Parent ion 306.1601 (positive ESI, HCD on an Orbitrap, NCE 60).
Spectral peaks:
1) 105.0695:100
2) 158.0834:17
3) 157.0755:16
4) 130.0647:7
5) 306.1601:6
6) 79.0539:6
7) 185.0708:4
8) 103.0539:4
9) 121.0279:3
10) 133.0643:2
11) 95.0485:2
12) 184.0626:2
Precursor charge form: [M+H]+
State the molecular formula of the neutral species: C19H19N3O
Functional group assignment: amide, benzene ring, imidazole
Annotation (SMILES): Cc1ccc(C)c(C(=O)NCc2ccc(-n3ccnc3)cc2)c1
Identity: N-{[4-(1H-IMIDAZOL-1-YL)PHENYL]METHYL}-2,5-DIMETHYLBENZAMIDE
